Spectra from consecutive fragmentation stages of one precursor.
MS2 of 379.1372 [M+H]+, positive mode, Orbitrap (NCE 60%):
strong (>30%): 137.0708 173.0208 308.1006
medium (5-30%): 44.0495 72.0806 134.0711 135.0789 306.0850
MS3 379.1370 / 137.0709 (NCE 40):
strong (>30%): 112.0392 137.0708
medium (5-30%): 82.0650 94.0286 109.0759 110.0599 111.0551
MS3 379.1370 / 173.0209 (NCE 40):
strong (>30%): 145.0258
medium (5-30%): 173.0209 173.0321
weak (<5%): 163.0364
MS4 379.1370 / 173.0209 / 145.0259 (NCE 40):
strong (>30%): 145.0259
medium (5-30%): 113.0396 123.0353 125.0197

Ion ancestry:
C18H18F3N4O2+, minus C10H14N4O gives C8H4F3O+, minus CO gives C7H4F3+
Formula: C18H17F3N4O2
Smiles: CCN1CCN(c2ccc(NC(=O)c3ccc(C(F)(F)F)cc3)cn2)C1=O
